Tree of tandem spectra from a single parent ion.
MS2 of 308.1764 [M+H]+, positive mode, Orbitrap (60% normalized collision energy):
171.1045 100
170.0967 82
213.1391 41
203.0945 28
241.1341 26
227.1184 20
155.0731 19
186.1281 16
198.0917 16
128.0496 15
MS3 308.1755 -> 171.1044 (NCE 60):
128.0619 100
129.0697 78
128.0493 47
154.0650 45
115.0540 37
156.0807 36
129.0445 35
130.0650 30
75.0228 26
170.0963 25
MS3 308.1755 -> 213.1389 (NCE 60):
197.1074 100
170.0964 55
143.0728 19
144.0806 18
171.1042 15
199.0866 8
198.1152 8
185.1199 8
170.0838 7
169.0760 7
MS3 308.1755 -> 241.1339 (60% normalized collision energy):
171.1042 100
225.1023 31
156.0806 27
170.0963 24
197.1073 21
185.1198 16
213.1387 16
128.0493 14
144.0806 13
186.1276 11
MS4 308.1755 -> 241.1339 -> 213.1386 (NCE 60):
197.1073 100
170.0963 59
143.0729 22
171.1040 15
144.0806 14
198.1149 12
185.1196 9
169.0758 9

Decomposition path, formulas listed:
C19H22N3O+ -(C7H9N2O)-> C12H13N+
C19H22N3O+ -(C5H5NO)-> C14H17N2+
C19H22N3O+ -(C4H5N)-> C15H17N2O+ -(CO)-> C14H17N2+
Anyone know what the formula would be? C19H21N3O
Tentative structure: c1cccc2c(C(=O)NCCn3cccc3)cc(C(C)C)nc12
